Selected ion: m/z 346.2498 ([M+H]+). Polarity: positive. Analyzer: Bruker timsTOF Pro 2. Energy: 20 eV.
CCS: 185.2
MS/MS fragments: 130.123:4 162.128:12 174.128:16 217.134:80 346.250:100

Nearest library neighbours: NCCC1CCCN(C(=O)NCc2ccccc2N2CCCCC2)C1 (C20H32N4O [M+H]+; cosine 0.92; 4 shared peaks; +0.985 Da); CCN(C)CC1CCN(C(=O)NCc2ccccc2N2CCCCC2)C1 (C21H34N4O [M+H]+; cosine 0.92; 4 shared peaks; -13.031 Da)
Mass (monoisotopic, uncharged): 345.2416
Formulas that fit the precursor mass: C20H31N3O2 (+2.6 ppm), C15H29F2N7 (-7.9 ppm), C17H32F5N (-8.6 ppm), C25H31N (-9.1 ppm); 14 CHNOPSFCl formulas within 10 ppm
Deduce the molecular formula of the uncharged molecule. C20H31N3O2
Which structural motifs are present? alcohol, aniline nitrogen, urea, benzene ring, piperidine
Molecular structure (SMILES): C1(O)CCCC(CNC(=O)NCc2ccccc2N2CCCCC2)C1
